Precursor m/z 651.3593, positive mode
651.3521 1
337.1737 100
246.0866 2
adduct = [2M+Na]+
formula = C15H26N2O5
fragments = 337.1737 C15H26N2NaO5+
rdbe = 4
instrument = Bruker timsTOF Pro 2
collision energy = 20 eV
ccs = 249.7
